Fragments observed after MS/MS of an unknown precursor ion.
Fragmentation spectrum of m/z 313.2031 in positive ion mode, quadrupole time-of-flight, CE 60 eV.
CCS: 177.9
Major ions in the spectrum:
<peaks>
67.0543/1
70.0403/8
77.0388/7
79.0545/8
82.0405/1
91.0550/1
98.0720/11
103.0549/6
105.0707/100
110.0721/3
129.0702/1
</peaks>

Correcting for [M+H]+, the parent compound comes out at 313.2031 - 1.0073 = 312.1958 Da.
Accurate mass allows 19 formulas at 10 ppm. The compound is C18H24N4O (+2.6 ppm, 9 rings plus double bonds).
Assign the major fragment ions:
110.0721 C5H8N3+, loss of C13H17NO
105.0707 C8H9+, loss of C10H16N4O
103.0549 C8H7+, loss of C10H18N4O
98.0720 C4H8N3+, loss of C14H17NO
79.0545 C6H7+, loss of C12H18N4O
77.0388 C6H5+, loss of C12H20N4O; phenyl
70.0403 C2H4N3+, loss of C16H21NO
Substructures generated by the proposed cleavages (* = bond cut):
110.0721 *Cc1nncn1CC
98.0720 *c1nncn1CC
79.0545 *c1cccc(*)c1
77.0388 *c1cccc(*)c1
Spectrum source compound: CCn1cnnc1CNC(=O)C1(c2cccc(C)c2)CCCC1, C18H24N4O.
